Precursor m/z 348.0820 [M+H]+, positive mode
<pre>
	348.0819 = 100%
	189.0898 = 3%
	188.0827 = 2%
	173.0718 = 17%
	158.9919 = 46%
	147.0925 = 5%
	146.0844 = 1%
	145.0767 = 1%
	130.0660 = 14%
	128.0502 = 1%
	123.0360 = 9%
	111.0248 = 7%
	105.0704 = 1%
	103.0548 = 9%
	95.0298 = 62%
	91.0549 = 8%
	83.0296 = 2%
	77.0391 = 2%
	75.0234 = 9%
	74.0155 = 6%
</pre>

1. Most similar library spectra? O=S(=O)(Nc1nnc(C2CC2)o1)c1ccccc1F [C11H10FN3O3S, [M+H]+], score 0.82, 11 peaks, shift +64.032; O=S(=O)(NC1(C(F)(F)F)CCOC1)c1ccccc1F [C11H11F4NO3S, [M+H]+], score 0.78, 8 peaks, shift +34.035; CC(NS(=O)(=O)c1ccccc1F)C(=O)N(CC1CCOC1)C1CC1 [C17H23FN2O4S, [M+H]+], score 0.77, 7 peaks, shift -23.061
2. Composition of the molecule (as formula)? C16H14FN3O3S
3. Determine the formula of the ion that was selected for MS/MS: C16H15FN3O3S+
4. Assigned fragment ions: 158.9919 C6H4FO2S+; 103.0548 C8H7+; 95.0298 C6H4F+
5. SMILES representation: O=S(=O)(Nc1nnc(CCc2ccccc2)o1)c1ccccc1F
6. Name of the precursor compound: 2-fluoro-N-[5-(2-phenylethyl)-1,3,4-oxadiazol-2-yl]benzene-1-sulfonamide
7. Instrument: Bruker timsTOF Pro 2
8. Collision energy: stepped 20/40/60 eV
9. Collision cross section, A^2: 172.7
